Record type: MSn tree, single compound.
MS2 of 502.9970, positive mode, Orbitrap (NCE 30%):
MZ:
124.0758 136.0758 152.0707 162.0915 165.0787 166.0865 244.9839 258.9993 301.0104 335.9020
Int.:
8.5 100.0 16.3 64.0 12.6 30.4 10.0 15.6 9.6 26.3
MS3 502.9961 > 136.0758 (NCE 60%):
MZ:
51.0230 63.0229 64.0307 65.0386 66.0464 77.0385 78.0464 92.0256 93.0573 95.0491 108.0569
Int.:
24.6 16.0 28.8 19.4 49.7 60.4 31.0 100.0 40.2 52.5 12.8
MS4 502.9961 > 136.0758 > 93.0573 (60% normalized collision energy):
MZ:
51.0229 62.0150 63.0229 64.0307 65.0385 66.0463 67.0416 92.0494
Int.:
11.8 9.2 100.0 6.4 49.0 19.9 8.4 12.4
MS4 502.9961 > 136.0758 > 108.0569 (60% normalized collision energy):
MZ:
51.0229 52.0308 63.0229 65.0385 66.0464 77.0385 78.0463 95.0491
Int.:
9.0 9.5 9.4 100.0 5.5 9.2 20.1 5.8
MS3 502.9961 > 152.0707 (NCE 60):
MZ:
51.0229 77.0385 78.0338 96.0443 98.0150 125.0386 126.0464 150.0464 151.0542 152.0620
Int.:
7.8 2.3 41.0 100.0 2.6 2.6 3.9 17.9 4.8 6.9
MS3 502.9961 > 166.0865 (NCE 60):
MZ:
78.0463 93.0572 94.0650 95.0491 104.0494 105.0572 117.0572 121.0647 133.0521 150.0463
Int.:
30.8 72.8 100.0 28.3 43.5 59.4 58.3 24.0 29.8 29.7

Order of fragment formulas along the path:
C22H21Br2N2O2+ -(C14H11Br2NO)-> C8H10NO+ -(C2H3O)-> C6H7N+
C22H21Br2N2O2+ -(C14H11Br2NO)-> C8H10NO+ -(CH2N)-> C7H8O+
C22H21Br2N2O2+ -(C14H11Br2N)-> C8H10NO2+
C22H21Br2N2O2+ -(C13H9Br2N)-> C9H12NO2+
Adduct	[M+H]+
Formula	C22H20Br2N2O2
Smiles	COc1cccc(NCC(O)Cn2c3ccc(Br)cc3c3cc(Br)ccc32)c1
Name	P7C3-OMe
